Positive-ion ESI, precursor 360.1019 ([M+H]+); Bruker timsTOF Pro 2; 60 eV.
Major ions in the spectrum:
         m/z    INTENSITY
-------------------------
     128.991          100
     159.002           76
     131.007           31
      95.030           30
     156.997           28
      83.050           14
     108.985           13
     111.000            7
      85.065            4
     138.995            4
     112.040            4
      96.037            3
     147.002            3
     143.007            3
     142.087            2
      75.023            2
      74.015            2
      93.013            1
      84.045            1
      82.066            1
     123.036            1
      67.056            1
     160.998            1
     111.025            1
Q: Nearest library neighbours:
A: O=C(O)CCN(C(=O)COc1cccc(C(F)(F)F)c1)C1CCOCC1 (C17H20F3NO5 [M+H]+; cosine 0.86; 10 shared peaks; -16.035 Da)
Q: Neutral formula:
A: C16H19ClFNO5
Q: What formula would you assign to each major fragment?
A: 159.002 C7H5ClFO+; 131.007 C6H5ClF+; 128.991 C6H3ClF+
Q: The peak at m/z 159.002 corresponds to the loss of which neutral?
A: C9H15NO4
Q: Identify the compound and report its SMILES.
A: C1COCCC1N(CCC(=O)O)C(=O)COc1ccc(F)c(Cl)c1
Q: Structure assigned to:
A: 3-[2-(3-chloro-4-fluorophenoxy)-N-(oxan-4-yl)acetamido]propanoic acid
